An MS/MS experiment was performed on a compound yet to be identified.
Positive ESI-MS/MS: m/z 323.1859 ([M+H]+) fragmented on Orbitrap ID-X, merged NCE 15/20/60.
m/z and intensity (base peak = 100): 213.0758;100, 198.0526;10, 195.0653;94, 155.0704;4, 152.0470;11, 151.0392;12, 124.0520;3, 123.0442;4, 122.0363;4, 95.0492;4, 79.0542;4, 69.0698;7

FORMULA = C18H26O5
SMILES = COc1cc(OC)c(C(=O)OC2CC(C)CC(C)C2)cc1OC
